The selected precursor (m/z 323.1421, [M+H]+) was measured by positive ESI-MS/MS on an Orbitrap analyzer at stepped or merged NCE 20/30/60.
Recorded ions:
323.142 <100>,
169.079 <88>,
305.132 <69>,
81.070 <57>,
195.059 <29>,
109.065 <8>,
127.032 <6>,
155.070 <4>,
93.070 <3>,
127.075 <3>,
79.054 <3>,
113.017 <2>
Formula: C16H22N2O3S
Smiles: CC1CCc2nc(NC(=O)C3CCCCC3C(=O)O)sc2C1
